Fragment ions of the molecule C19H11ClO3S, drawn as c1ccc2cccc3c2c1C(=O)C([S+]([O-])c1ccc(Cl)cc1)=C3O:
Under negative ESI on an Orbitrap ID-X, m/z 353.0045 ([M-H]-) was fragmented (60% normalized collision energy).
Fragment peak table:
Big peaks: 242.003 [C13H6O3S-]
Mid-size peaks: 126.995, 210.031, 305.037, 240.995 [C13H5O3S-], 226.008 [C13H6O2S-]
Small peaks: 178.041 [C13H6O-], 195.044 [C13H7O2-], 213.000 [C12H5O2S-]
